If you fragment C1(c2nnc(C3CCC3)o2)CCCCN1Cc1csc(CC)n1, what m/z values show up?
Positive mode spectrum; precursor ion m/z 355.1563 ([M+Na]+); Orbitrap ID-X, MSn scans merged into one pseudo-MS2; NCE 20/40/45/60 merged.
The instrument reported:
209.1107 (100) C11H17N2S+
126.0370 (91) C6H8NS+
70.9949 (69)
355.1559 (30) C17H24N4NaOS+
44.9794 (14)
105.0696 (7)
144.0475 (6)
56.0494 (3) C3H6N+
